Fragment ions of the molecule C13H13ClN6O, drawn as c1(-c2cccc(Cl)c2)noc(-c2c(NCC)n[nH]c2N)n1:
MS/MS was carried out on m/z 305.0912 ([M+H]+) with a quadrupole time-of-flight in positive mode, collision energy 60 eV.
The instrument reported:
{"mz_array": [151.0624, 135.0672, 125.0458, 124.0385, 111.0668, 110.9997, 109.0506, 107.0605, 93.0453, 83.0605, 81.0450, 80.0496], "intensity_array": [0.19, 1.00, 0.38, 0.33, 0.19, 0.13, 0.15, 0.39, 0.21, 0.34, 0.15, 0.52], "assignment": ["", "", "", "", "C4H7N4+", "C6H4Cl+", "C4H5N4+", "", "C5H5N2+", "", "", ""]}
